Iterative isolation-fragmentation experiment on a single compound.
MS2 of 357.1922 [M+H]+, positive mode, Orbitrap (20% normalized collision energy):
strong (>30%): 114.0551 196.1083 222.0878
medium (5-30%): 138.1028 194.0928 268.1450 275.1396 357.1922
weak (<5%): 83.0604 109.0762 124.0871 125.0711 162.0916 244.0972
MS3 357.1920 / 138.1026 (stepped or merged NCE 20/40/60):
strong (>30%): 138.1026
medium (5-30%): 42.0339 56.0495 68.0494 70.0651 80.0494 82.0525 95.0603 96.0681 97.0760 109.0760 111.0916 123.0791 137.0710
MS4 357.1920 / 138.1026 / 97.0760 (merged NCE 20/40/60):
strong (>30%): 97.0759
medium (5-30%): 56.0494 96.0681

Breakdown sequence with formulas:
C19H25N4O3+, minus C12H13NO3 gives C7H12N3+, minus C2H3N gives C5H9N2+
Formula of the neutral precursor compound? C19H24N4O3
Propose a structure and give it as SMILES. CCc1cc(NC(=O)C2OCC(=O)N(C)C2c2cnn(C)c2)ccc1C
